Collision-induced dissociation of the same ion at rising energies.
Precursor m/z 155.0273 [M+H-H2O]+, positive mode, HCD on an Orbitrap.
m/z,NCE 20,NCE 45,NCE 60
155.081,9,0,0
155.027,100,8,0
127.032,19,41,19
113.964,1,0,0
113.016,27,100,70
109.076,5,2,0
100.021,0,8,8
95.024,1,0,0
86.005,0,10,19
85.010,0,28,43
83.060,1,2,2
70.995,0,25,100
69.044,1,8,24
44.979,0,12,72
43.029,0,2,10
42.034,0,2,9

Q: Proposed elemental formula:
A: C6H8N2O2S
Q: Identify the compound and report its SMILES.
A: Nc1nc(CCC(=O)O)cs1
